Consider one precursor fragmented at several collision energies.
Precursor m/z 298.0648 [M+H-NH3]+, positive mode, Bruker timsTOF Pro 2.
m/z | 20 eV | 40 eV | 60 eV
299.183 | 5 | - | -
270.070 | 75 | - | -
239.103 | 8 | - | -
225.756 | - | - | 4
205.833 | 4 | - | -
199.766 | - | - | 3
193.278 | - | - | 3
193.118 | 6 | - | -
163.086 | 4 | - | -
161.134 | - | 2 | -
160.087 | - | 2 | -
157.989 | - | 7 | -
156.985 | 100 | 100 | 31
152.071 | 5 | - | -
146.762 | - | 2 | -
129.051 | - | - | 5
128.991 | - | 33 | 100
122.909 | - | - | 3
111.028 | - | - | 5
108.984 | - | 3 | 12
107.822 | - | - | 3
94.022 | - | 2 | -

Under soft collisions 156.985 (C7H3ClFO+) leads; under hard collisions 128.991 (C6H3ClF+) leads.
1. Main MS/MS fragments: 270.070 C13H14ClFNO2+, 156.985 C7H3ClFO+, 128.991 C6H3ClF+, 108.984 C6H2Cl+
2. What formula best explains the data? C14H16ClFN2O3
3. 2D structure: COCC1(C(N)=O)CCCN1C(=O)c1ccc(Cl)c(F)c1
